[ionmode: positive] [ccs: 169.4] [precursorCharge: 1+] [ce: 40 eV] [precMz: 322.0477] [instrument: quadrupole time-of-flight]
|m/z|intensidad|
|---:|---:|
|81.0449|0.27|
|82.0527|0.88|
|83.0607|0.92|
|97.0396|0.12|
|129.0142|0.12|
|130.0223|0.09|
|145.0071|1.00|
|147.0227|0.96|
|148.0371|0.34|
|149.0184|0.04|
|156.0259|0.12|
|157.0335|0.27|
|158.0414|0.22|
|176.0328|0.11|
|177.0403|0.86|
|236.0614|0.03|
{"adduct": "[M+H]+", "neutral_mass": "321.0395", "formula": "C11H10F3N3O3S", "rdbe": "7", "name": "N-[2-hydroxy-5-(trifluoromethyl)phenyl]-5-methyl-1H-pyrazole-4-sulfonamide", "smiles": "Cc1[nH]ncc1S(=O)(=O)Nc1cc(C(F)(F)F)ccc1O"}
